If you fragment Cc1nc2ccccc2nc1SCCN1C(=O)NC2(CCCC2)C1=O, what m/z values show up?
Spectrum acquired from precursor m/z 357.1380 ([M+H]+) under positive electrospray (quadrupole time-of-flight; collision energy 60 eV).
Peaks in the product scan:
strong (>30%): 153.1028 [C8H13N2O+]
medium (5-30%): 177.0485 [C9H9N2S+] 143.0609 [C9H7N2+] 138.0917 [C8H12NO+] 133.0760 [C8H9N2+] 82.0652 [C5H8N+] 67.0545 [C5H7+]
